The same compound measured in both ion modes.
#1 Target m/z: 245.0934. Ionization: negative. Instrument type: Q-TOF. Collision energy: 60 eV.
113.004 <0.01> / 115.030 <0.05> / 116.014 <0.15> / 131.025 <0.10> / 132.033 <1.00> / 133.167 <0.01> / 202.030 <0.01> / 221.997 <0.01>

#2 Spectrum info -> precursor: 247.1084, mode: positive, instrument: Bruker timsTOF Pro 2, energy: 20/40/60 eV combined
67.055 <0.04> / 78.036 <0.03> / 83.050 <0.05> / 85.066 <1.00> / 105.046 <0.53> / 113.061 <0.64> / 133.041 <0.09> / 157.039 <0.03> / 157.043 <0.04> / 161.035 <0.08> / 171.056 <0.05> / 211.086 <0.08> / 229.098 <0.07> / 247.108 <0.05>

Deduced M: 246.1007 from 245.0934 as [M-H]-, 246.1011 from 247.1084 as [M+H]+.
Q: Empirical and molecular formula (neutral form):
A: C13H14N2O3
Q: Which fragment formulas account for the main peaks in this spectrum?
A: from the [M-H]- precursor, 132.033 C7H4N2O-; 131.025 C7H3N2O-; 116.014 C7H2NO-; 115.030 C7H3N2-
Q: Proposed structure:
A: N#Cc1ccc(O)c(NC(=O)C2CCCOC2)c1
